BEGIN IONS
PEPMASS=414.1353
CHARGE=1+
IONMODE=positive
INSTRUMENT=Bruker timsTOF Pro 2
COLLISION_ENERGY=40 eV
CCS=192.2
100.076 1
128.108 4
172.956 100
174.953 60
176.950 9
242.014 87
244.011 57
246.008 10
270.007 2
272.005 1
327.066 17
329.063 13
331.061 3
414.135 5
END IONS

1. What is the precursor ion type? [M+H]+
2. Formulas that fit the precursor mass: C19H25Cl2N3O3 (+1.8 ppm), C14H25ClFN5O4S (-4.7 ppm), C16H25ClFNO8 (+6.7 ppm); 169 CHNOPSFCl formulas within 10 ppm
3. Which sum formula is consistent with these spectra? C19H25Cl2N3O3
4. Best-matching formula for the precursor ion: C19H26Cl2N3O3+
5. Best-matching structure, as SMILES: O=C(NCCCN1CCOCC1)C1CCCN1C(=O)c1cc(Cl)ccc1Cl
